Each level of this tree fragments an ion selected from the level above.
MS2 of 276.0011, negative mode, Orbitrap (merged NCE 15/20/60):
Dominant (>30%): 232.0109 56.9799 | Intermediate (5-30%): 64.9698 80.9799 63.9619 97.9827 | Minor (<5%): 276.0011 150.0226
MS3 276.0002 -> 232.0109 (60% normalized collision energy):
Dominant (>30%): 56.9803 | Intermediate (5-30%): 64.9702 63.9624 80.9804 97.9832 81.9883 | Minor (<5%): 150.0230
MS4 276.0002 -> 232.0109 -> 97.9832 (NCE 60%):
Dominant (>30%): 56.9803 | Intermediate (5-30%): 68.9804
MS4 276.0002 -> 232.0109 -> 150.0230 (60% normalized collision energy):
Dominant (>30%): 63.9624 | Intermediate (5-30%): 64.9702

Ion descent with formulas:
C9H10NO5S2- -(CO2)-> C8H10NO3S2- -(C4H8NO2S)-> C4H2OS-
C9H10NO5S2- -(CO2)-> C8H10NO3S2- -(C4H2S)-> C4H8NO3S-
ADDUCT	[M-H]-
FORMULA	C9H11NO5S2
SMILES	O=C(O)c1ccc(S(=O)(=O)N2CCOCC2)s1
